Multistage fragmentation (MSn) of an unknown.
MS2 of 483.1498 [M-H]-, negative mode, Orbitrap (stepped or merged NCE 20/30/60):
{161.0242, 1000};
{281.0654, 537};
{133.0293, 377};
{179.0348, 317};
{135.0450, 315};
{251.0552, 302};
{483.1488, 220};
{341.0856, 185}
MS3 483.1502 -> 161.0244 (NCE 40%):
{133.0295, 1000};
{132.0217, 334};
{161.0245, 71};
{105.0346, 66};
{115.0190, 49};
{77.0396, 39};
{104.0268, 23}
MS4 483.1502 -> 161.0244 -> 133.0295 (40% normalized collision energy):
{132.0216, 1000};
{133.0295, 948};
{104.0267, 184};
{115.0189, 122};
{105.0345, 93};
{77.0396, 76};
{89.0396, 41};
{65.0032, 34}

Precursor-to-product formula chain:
C22H27O12- -(C13H22O9)-> C9H5O3- -(CO)-> C8H5O2-
Empirical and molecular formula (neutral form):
C22H28O12
SMILES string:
C(=CC(=O)OCC1OC(OCC(C)C2(O)COC(=O)C2)C(O)C(O)C1O)c1ccc(O)c(O)c1
